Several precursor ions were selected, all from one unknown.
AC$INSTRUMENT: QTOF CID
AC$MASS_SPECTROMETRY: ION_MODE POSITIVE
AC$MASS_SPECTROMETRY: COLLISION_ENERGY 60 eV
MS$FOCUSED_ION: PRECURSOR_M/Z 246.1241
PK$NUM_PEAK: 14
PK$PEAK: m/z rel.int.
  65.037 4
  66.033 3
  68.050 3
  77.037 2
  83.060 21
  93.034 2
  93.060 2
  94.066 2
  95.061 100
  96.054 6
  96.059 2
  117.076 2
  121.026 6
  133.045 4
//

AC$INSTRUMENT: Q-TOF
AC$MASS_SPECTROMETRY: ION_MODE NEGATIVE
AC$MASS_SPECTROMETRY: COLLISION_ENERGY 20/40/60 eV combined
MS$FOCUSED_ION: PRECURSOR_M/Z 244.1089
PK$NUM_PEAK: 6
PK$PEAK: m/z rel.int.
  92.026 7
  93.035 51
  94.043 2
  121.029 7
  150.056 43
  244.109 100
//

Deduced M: 245.1168 from 246.1241 as [M+H]+; 245.1162 from 244.1089 as [M-H]-.
1. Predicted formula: C13H15N3O2
2. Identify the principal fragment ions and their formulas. from the [M-H]- precursor, 150.056 C8H8NO2-, 121.029 C7H5O2-, 93.035 C6H5O-
3. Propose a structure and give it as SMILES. CN(Cc1cnn(C)c1)C(=O)c1ccccc1O
